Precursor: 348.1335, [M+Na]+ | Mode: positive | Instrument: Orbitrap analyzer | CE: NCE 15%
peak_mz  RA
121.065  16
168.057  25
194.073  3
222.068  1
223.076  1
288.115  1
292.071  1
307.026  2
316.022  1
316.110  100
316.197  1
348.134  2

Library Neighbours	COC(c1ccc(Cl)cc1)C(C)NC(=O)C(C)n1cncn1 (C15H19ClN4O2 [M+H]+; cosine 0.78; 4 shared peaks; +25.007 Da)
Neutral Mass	325.1445
Candidate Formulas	C17H24ClNO3 (-0.6 ppm), C13H25FNO5P (-3.6 ppm), C14H25ClFNO4 (-4.1 ppm), C10H21ClFN7O2 (+4.2 ppm); 18 CHNOPSFCl formulas within 5 ppm
Formula	C17H24ClNO3
Precursor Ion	C17H24ClNNaO3+
